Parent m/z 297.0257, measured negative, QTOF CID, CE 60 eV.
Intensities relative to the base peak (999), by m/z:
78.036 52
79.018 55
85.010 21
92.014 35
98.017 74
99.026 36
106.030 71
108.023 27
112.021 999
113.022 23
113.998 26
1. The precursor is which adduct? [M-H]-
2. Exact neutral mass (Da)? 298.0321
3. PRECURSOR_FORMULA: C13H8ClF2N2O2-
4. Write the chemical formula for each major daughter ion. 112.021 C5H3FNO-, 106.030 C6H4NO-, 92.014 C5H2NO-, 79.018 C5H3O-
5. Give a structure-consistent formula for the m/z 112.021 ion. C5H3FNO-
6. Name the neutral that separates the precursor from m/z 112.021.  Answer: C8H5ClFNO
7. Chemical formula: C13H9ClF2N2O2
8. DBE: 9
9. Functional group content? amide; benzene ring; pyridine; aryl fluoride; aryl chloride
10. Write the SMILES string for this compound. O=C(Cn1cc(F)ccc1=O)Nc1ccc(F)cc1Cl
